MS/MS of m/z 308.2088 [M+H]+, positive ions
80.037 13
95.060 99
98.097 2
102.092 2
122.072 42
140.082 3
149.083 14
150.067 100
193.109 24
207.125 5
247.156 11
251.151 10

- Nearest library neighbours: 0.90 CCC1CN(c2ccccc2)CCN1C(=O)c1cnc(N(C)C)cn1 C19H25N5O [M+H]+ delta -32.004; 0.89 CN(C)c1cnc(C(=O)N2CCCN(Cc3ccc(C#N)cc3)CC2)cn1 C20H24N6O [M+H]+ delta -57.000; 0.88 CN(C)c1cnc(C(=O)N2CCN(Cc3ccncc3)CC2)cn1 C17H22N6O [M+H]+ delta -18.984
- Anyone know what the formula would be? C15H25N5O2
- Annotate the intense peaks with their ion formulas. 251.151 C12H19N4O2+, 247.156 C13H19N4O+, 193.109 C9H13N4O+, 150.067 C7H8N3O+, 149.083 C7H9N4+, 122.072 C6H8N3+, 95.060 C5H7N2+, 80.037 C4H4N2+
- Which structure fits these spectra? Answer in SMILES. CC1CN(C(=O)c2cnc(N(C)C)cn2)CC(C)N1CCO
- Which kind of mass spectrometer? Bruker timsTOF Pro 2
- Collision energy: 40 eV
- CCS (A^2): 178.8
